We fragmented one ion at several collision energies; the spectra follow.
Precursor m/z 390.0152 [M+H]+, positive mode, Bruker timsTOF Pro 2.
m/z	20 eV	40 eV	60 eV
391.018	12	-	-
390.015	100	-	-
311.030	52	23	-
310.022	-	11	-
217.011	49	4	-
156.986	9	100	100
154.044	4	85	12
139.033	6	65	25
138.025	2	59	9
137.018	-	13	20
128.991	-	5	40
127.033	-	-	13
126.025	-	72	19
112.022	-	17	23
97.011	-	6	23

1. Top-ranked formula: C14H13ClFN3O3S2
2. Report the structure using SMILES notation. CS(=O)(=O)Nc1nc2c(s1)CN(C(=O)c1ccc(F)c(Cl)c1)CC2
